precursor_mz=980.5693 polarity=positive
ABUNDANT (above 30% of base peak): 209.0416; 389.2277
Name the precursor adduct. [M+Na]+. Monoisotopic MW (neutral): 957.5814. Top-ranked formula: C53H83NO14. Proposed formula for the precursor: C53H83NNaO14+. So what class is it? Macrolide lactams. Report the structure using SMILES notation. COC1CC2CCC(C)C(O)(O2)C(=O)C(=O)N2CCCCC2C(=O)OC(C(C)CC2CCC(OCCO)C(OC)C2)CC(=O)C(C)C=C(C)C(O)C(OC)C(=O)C(C)CC(C)C=CC=CC=C1C. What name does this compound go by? 001, RAD. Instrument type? Orbitrap ID-X. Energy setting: NCE 20/45/60 merged.
